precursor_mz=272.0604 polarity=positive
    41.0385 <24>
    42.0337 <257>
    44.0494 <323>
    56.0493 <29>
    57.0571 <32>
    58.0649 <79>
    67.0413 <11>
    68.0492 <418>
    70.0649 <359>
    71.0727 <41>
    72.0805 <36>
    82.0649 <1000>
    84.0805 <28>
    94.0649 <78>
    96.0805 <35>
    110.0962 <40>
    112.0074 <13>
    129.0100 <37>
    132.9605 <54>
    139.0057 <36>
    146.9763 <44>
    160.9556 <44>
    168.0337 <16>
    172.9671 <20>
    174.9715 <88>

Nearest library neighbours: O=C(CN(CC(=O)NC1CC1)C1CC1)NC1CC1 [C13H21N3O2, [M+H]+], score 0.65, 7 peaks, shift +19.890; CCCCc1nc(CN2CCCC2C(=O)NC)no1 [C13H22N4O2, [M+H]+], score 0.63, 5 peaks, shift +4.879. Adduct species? [M+H]+. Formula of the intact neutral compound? C13H15Cl2NO. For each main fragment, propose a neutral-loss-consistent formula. 82.0649 C5H8N+; 70.0649 C4H8N+; 68.0492 C4H6N+. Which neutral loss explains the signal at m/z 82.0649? C8H8Cl2O. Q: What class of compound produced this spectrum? Benzenoids > Benzene and substituted derivatives > Halobenzenes. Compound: Clorgiline. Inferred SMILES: C#CCN(C)CCCOc1ccc(Cl)cc1Cl. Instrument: Orbitrap ID-X. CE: NCE 60.
